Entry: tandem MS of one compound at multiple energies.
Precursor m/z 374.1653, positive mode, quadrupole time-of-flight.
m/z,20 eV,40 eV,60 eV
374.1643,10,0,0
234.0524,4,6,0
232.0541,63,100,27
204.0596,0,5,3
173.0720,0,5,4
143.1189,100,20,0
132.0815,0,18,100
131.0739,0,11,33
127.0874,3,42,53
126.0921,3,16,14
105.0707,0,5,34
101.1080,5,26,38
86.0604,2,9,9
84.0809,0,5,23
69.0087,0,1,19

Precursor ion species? [M+H]+
What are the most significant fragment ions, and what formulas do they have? 232.0541 C11H10N3OS+; 143.1189 C7H15N2O+; 127.0874 C6H11N2O+; 126.0921 C7H12NO+; 105.0707 C8H9+; 101.1080 C5H13N2+; 84.0809 C5H10N+; 69.0087 C2HN2O+
Deduce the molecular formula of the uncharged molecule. C18H23N5O2S
Structure, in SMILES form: c1(NC(=O)N2CCN(C(C)=O)CC2C)nnc(-c2cc(C)cc(C)c2)s1
